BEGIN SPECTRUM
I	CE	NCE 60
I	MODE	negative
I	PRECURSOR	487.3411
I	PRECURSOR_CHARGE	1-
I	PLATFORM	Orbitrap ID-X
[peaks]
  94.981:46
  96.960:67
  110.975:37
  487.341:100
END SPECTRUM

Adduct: [M-H]-
Candidate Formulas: C24H49N4O4P (-1.6 ppm), C31H46F2O2 (+3.7 ppm), C30H48O5 (-3.7 ppm), C25H48N2O7 (+4.6 ppm); 26 CHNOPSFCl formulas within 5 ppm
Formula: C30H48O5
